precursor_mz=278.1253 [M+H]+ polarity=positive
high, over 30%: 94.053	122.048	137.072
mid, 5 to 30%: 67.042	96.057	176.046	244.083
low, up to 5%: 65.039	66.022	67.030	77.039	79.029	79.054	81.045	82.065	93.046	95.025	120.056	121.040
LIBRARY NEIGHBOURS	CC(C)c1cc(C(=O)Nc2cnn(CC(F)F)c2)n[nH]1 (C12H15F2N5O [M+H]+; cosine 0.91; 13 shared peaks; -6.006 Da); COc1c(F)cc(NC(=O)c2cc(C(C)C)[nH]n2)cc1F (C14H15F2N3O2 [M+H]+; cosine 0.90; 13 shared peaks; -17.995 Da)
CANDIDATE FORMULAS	C12H15N5O3 (+1.9 ppm), C9H19ClF3N3O (+4.1 ppm), C7H15F4N5O2 (+6.6 ppm); 15 CHNOPSFCl formulas within 10 ppm
FORMULA	C12H15N5O3
RDBE	8
SMILES	CC(C)c1cc(C(=O)Nc2ccn(CC(=O)O)n2)n[nH]1
INSTRUMENT	Bruker timsTOF Pro 2
COLLISION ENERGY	60 eV
CCS	167.2
